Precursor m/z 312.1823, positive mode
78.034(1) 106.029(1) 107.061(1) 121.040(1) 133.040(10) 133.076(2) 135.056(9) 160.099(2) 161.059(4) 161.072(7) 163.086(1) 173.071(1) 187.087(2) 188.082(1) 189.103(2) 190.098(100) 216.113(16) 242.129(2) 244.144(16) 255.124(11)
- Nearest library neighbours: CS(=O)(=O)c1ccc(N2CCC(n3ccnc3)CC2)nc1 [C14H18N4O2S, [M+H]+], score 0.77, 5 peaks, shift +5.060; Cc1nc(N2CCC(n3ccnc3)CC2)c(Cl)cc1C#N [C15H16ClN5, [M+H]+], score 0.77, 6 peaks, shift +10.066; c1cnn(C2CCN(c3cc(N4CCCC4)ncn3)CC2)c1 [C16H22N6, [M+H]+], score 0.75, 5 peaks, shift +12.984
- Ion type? [M+H]+
- Which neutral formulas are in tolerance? C14H30FNOS2 (-0.8 ppm), C17H21N5O (+1.3 ppm), C14H22FN5O2 (-2.3 ppm), C14H31ClNO2P (-9.9 ppm); 21 CHNOPSFCl formulas within 10 ppm
- From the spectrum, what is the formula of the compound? C17H21N5O
- Rings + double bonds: 10
- Structure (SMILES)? O=C(NCC=C)c1ccc(N2CCC(n3ccnc3)CC2)nc1
- MS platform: Bruker timsTOF Pro 2
- Which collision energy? 40 eV
- Collision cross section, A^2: 168.7
